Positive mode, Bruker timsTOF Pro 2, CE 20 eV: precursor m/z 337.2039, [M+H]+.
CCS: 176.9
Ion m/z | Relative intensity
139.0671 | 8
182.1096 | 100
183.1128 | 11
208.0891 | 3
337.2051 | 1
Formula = C17H25FN4O2
Smiles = COC1CCC(NC(=O)N2CCN(c3ncccc3F)CC2)CC1
